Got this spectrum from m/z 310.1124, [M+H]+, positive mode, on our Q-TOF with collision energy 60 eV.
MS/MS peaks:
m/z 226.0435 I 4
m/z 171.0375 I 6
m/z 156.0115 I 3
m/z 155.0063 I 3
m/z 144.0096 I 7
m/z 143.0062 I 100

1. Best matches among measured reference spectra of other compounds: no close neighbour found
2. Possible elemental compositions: C15H17ClFN3O (+2.3 ppm), C10H17ClF5N3 (+6.5 ppm), C9H20N5O3PS (+8.7 ppm), C12H17F2NO6 (+8.8 ppm); 40 CHNOPSFCl formulas within 10 ppm
3. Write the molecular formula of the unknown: C15H17ClFN3O
4. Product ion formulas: 226.0435 C11H10ClFNO+; 171.0375 C9H9ClF+
5. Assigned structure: CC(C)(C(=O)NCCn1ccnc1)c1ccc(Cl)cc1F
6. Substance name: 2-(4-chloro-2-fluorophenyl)-N-[2-(1H-imidazol-1-yl)ethyl]-2-methylpropanamide
